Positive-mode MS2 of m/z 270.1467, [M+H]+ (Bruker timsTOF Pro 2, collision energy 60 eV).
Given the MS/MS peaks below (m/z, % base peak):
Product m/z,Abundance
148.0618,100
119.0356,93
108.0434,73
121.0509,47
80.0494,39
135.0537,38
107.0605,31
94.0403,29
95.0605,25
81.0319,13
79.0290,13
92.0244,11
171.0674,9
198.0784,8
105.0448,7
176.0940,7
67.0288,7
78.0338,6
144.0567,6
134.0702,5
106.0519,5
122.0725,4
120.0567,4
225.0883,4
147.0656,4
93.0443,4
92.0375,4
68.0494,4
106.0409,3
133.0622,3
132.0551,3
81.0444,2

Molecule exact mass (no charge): 269.1389. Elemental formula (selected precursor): C13H16N7+. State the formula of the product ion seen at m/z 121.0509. C5H5N4+. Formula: C13H15N7. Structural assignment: CCn1cnc2c(NCc3ncc(C)cn3)ncnc21.
